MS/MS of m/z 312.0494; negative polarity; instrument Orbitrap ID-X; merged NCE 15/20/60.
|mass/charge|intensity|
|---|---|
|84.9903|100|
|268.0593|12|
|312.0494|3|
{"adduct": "[M-H]-", "neutral_mass": "313.0562", "candidate_formulas": "C9H16NO9P (+1.3 ppm), C9H8FN7O5 (-1.3 ppm), C14H10F3NO4 (+1.5 ppm), C11H12ClN5O4 (-3.5 ppm); 30 CHNOPSFCl formulas within 5 ppm", "formula": "C14H10F3NO4", "precursor_ion": "C14H9F3NO4-", "fragments": "268.0593 C13H9F3NO2-, 84.9903 CF3O-", "neutral_losses": "CO2 (carbon dioxide) to 268.0593", "smiles": "O(c1ccccc1-c1noc(C2CC2)c1C(=O)O)C(F)(F)F"}
